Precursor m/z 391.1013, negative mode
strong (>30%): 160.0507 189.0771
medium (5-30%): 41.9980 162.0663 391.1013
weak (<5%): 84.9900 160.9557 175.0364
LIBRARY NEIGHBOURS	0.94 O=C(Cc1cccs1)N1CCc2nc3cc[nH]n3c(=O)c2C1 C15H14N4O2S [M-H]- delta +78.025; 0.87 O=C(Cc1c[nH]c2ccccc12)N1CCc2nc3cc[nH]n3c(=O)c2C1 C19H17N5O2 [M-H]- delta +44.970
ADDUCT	[M-H]-
FORMULA	C18H15F3N4O3
FRAGMENTS	84.9900 CF3O-; 41.9980 CNO-
GROUPS	amide; benzene ring; pyrazole; pyrimidine; trifluoromethyl
SMILES	O=C(Cc1ccc(OC(F)(F)F)cc1)N1CCc2nc3cc[nH]n3c(=O)c2C1
INSTRUMENT	Orbitrap ID-X
COLLISION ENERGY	NCE 45%
